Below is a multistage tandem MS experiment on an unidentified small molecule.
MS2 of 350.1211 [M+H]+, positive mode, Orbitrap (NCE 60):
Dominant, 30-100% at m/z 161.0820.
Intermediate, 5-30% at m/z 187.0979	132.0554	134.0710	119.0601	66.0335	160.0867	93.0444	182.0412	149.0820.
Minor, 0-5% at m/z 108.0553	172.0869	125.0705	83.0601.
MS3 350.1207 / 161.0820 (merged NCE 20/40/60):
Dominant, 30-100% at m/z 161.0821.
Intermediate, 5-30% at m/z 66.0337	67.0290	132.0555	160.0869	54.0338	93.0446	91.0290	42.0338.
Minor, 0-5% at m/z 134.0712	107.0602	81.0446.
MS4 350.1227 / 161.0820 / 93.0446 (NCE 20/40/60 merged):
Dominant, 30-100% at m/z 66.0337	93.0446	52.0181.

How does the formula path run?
C16H15F3N5O+, minus C8H6F3NO gives C8H9N4+
formula	C16H14F3N5O
smiles	Cc1cc(N2CC(Oc3ccnc(C(F)(F)F)c3)C2)n2nccc2n1
